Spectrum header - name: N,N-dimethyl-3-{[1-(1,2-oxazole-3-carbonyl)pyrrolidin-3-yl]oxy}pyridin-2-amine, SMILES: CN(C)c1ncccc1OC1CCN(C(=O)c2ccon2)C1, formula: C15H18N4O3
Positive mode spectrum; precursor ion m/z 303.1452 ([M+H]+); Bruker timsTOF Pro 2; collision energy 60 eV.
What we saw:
m/z | 67.042 | 78.034 | 80.050 | 95.037 | 96.008 | 96.045 | 109.052 | 123.056 | 124.063 | 137.071 | 139.087 | 149.072
Relative intensity | 8 | 6 | 7 | 32 | 62 | 65 | 10 | 27 | 100 | 9 | 28 | 5
assignment | C4H5N+ | C5H4N+ | C5H6N+ | - | C4H2NO2+ | C5H6NO+ | - | C6H7N2O+ | C6H8N2O+ | C7H9N2O+ | C7H11N2O+ | C8H9N2O+
